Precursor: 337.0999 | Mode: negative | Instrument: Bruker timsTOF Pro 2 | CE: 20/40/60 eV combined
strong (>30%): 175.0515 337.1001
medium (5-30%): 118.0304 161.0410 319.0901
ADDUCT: [M-H]-
NEUTRAL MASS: 338.1067
FORMULA: C19H15FN2O3
FRAGMENTS: 319.0901 C19H12FN2O2-; 175.0515 C9H7N2O2-; 161.0410 C10H6FO-; 118.0304 C7H4NO-
SMILES: CNC(=O)c1ccccc1NC(=O)c1ccc(-c2ccc(F)cc2)o1
